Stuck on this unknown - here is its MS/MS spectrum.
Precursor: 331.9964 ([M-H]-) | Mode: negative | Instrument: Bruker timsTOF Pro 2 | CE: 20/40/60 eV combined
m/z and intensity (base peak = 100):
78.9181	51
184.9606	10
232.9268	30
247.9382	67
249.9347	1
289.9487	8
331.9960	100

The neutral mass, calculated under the [M-H]- assumption, is 331.9964 + 1.0073 = 333.0037 Da.
The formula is C12H16BrNO3S (+0.8 ppm, RDBE 5).
Assign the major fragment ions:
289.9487 C9H9BrNO3S-, loss of C3H6
247.9382 C7H7BrNO2S-, loss of C5H8O
232.9268 C7H6BrO2S-, loss of C5H9NO
78.9181 Br-, loss of C12H15NO3S; bromide
Pretty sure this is C=CCC(CO)NS(=O)(=O)c1cc(C)cc(Br)c1 - formula checks out as C12H16BrNO3S.
